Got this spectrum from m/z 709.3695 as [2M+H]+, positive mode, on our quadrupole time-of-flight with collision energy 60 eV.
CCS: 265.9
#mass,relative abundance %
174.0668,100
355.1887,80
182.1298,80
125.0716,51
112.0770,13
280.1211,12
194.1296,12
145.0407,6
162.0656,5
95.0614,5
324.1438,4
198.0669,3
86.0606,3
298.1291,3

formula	C18H22N6O2
precursor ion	C36H45N12O4+
fragments	355.1887 C18H23N6O2+, 182.1298 C9H16N3O+, 174.0668 C9H8N3O+
smiles	CN1CCOC(CNc2nc3ccccc3c(=O)[nH]2)C1c1ccnn1C
